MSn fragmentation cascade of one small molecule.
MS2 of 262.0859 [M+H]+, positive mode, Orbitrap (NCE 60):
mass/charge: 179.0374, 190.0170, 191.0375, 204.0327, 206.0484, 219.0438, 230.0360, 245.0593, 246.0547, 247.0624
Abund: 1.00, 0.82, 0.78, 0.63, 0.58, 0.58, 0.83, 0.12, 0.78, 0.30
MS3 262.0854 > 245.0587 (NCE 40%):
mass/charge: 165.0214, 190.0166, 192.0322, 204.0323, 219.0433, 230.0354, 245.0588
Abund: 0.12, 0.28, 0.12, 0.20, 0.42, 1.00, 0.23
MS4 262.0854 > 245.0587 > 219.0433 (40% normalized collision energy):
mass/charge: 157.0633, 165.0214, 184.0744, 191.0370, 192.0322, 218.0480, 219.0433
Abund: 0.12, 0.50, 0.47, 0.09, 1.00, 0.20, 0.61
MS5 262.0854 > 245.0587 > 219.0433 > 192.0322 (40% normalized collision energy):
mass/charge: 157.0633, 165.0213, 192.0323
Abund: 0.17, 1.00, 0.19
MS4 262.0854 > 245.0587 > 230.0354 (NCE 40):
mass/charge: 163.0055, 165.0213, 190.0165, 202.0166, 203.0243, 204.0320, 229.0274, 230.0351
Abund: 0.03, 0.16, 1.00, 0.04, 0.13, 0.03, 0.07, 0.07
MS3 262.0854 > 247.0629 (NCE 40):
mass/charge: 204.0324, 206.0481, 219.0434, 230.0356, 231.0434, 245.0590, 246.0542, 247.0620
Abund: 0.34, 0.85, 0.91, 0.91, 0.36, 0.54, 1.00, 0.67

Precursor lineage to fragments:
C12H13ClN5+ -(H3N)-> C12H10ClN4+ -(C2H2)-> C10H8ClN4+ -(CHN)-> C9H7ClN3+
C12H13ClN5+ -(H3N)-> C12H10ClN4+ -(CH3)-> C11H7ClN4+
C12H13ClN5+ -(CH3)-> C11H10ClN5+
Q: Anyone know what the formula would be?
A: C12H12ClN5
Q: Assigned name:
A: 4-(5-chloro-1-methyl-1H-1,3-benzodiazol-2-yl)-1-methyl-1H-pyrazol-5-amine
Q: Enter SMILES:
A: Cn1ncc(-c2nc3cc(Cl)ccc3n2C)c1N
